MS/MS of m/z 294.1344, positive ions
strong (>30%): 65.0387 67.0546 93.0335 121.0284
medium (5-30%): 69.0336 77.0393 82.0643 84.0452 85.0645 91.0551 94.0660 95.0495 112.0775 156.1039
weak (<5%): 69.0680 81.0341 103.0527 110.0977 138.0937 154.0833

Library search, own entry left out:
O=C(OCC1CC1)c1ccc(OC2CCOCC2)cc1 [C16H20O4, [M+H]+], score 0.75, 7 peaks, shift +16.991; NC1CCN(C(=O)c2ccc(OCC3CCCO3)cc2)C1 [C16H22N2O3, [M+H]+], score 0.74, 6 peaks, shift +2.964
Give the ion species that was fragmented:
[M+H]+
Possible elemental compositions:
C15H19NO5 (+2.7 ppm), C16H20FNOS (+7.4 ppm), C15H20ClN3O (-8.1 ppm); 23 CHNOPSFCl formulas within 10 ppm
Deduce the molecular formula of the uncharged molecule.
C15H19NO5
Label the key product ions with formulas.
121.0284 C7H5O2+; 93.0335 C6H5O+; 77.0393 C6H5+; 67.0546 C5H7+; 65.0387 C5H5+
In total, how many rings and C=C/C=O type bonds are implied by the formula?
7
Give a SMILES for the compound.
O=C(O)c1ccc(OCCNC(=O)C2CCOCC2)cc1
Instrument:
Bruker timsTOF Pro 2
Energy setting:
60 eV
Collision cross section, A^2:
173.5
